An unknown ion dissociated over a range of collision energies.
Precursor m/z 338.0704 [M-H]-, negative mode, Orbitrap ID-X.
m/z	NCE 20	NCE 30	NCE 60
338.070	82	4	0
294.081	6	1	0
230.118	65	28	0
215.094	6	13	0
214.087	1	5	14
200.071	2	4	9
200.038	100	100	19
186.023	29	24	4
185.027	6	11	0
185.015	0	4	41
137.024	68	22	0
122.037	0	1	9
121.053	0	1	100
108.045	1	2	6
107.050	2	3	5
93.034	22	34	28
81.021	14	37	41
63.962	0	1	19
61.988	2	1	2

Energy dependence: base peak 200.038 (C8H10NO3S-) at low CE -> 121.053 (C7H7NO-) at high CE.
1. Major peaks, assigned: 200.038 C8H10NO3S-, 186.023 C7H8NO3S-, 185.027 C8H9O3S-, 185.015 C7H7NO3S-, 137.024 C7H5O3-, 121.053 C7H7NO-, 93.034 C6H5O-, 63.962 O2S-
2. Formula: C15H17NO6S
3. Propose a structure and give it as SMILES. COc1ccc(S(=O)(=O)NCc2cc(C(=O)O)c(C)o2)cc1C
